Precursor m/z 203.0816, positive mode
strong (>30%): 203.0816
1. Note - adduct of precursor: [M+H]+
2. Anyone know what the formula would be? C11H10N2O2
3. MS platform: Orbitrap ID-X
4. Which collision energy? NCE 20
